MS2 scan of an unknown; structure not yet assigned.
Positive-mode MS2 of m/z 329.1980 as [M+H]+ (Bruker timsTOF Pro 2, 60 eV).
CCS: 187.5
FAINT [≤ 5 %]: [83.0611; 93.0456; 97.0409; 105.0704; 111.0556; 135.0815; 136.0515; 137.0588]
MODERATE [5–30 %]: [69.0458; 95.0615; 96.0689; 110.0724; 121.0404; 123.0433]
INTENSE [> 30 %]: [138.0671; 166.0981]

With [M+H]+ as the ion type, we get M = 329.1980 - 1.0073 = 328.1907.
Formula: C18H24N4O2, +2.4 ppm, RDBE 9 (one of 30 candidates at 10 ppm).
Major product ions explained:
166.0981 C8H12N3O+, loss of C10H13NO
138.0671 C6H8N3O+, loss of C12H17NO
121.0404 C6H5N2O+, loss of C12H20N2O
110.0724 C5H8N3+, loss of C13H17NO2
96.0689 C5H8N2+, loss of C13H17N2O2
95.0615 C5H7N2+, loss of C13H18N2O2
69.0458 C3H5N2+, loss of C15H20N2O2
Thus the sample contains N-(1-ethyl-3,5-dimethyl-1H-pyrazol-4-yl)-5-methoxy-1,2,3,4-tetrahydroisoquinoline-2-carboxamide (C18H24N4O2), drawn as CCn1nc(C)c(NC(=O)N2CCc3c(cccc3OC)C2)c1C.
